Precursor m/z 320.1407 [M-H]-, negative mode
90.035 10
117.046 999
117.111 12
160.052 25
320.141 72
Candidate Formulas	C12H24F4NO2P (-0.3 ppm), C19H19N3O2 (+0.8 ppm), C10H22F3N3O5 (-9.9 ppm); 35 CHNOPSFCl formulas within 10 ppm
Formula	C19H19N3O2
Precursor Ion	C19H18N3O2-
Fragments	117.046 C7H5N2-
Smiles	O=C(NC1(c2ccccc2)CCOCC1)c1n[nH]c2ccccc12
Instrument	Bruker timsTOF Pro 2
Collision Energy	40 eV
Ccs	181.8
